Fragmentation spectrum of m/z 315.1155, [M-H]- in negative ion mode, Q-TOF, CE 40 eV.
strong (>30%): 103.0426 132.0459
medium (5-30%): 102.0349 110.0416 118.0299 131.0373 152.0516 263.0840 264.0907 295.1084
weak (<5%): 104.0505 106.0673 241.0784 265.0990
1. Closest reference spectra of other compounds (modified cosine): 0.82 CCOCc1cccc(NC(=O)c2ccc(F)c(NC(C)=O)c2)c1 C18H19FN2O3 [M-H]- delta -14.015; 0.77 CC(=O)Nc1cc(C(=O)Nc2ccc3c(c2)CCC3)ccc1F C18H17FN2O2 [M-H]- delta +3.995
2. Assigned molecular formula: C17H17FN2O3
3. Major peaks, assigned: 295.1084 C17H15N2O3-; 152.0516 C8H7FNO-; 132.0459 C8H6NO-; 131.0373 C8H5NO-; 103.0426 C7H5N-
4. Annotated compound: 3-acetamido-4-fluoro-N-[4-(methoxymethyl)phenyl]benzamide
5. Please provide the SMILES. COCc1ccc(NC(=O)c2ccc(F)c(NC(C)=O)c2)cc1
